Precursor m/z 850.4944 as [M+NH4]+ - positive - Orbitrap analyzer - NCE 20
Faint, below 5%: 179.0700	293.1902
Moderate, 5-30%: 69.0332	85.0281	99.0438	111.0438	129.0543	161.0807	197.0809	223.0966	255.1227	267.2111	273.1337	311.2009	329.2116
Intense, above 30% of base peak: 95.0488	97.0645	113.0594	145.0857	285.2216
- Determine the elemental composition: C45H68O14
- The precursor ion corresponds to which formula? C45H72NO14+
- Main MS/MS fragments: 329.2116 C21H29O3+, 311.2009 C21H27O2+, 285.2216 C20H29O+, 145.0857 C7H13O3+, 113.0594 C6H9O2+, 97.0645 C6H9O+, 95.0488 C6H7O+, 69.0332 C4H5O+
- Biosynthetic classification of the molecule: Terpenoids / Steroids
- Canonical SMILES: CC=C(C)C(=O)OC1C2C3(C)CCC(OC4CC(OC)C(OC5OC(C)C(O)C(OC)C5O)C(C)O4)CC3CCC23OC32CCC(C(C)=O)C2(C)C1OC(=O)C(C)=CC
- Name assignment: Marsdenoside B
- Genus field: Marsdenia
